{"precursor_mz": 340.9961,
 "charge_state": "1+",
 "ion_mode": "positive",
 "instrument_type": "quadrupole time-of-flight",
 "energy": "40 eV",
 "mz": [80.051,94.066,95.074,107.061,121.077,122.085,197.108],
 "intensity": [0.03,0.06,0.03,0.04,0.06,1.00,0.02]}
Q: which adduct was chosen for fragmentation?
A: [M+H]+
Q: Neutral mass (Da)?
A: 339.9881
Q: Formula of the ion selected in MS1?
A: C13H14BrN2O2S+
Q: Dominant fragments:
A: 122.085 C7H10N2+, 121.077 C7H9N2+, 94.066 C6H8N+
Q: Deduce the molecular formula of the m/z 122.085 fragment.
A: C7H10N2+
Q: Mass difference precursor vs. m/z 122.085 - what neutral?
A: C6H4BrO2S
Q: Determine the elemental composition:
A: C13H13BrN2O2S
Q: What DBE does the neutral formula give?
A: 8
Q: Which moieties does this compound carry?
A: aniline nitrogen; sulfonamide; benzene ring; pyridine; aryl bromide
Q: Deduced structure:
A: Cc1ccc(NS(=O)(=O)c2ccccc2Br)c(C)n1
